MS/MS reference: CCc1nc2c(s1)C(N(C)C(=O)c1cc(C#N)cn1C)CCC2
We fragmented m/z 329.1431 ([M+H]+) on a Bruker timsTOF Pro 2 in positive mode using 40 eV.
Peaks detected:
Small peaks, up to 5%: 164.083; 105.045; 78.034; 140.053
Mid-size peaks, 5 to 30%: 329.144; 152.053; 111.027; 146.072
Big peaks, over 30%: 166.069; 167.076; 133.040
